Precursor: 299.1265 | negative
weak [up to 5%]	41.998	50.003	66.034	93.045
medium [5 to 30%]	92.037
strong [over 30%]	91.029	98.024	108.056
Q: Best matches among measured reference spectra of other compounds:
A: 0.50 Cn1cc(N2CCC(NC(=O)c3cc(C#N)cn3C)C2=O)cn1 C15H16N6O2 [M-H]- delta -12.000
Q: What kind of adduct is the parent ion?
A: [M-H]-
Q: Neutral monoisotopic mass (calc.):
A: 300.1335
Q: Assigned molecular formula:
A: C14H16N6O2
Q: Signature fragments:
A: 41.998 = cyanate
Q: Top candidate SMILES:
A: O=C(CCC(=O)NN=Cc1ccc[nH]1)NN=Cc1ccc[nH]1
Q: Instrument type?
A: Orbitrap ID-X
Q: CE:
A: 60% (normalized)
